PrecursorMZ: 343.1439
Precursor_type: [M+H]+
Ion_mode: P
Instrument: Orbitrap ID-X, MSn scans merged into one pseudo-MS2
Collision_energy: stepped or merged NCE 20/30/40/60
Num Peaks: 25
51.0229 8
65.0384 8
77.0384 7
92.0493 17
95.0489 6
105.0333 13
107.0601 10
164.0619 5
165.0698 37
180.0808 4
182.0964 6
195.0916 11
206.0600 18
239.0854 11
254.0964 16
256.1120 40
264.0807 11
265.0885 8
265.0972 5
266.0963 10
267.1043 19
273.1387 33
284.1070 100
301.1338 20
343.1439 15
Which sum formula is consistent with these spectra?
C22H18N2O2
Fragment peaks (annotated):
301.1338 C20H17N2O+, 284.1070 C20H14NO+, 273.1387 C19H17N2+, 267.1043 C20H13N+, 256.1120 C19H14N+, 206.0600 C14H8NO+, 165.0698 C13H9+, 92.0493 C6H6N+
Mass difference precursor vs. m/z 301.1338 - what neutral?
C2H2O
Which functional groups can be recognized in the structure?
lactam, benzene ring
Can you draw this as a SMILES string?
c1ccccc1C1(c2ccccc2)OC(C)=NN(c2ccccc2)C1=O
